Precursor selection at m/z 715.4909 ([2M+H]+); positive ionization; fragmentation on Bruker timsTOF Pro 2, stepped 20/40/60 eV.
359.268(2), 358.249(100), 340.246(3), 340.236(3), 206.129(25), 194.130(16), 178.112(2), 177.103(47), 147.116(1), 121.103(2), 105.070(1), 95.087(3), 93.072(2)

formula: C21H31N3O2
fragments: 358.249 C21H32N3O2+, 206.129 C11H16N3O+, 194.130 C10H16N3O+, 177.103 C10H13N2O+
smiles: O=C(c1cc(C2CCCCC2)n[nH]1)N1CC2(CCC2)C1C1CCOCC1
